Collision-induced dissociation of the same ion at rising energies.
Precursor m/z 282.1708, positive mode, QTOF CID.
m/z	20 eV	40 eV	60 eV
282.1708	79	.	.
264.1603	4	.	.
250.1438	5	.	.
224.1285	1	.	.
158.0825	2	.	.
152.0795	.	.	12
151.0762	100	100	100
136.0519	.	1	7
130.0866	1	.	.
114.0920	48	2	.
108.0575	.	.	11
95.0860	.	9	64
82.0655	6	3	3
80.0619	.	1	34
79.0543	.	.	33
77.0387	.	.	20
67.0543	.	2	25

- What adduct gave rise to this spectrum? [M+H]+
- Empirical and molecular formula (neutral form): C15H23NO4
- Give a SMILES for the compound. CCc1cc(C(=O)N2CC(OC)CC2CO)oc1CC
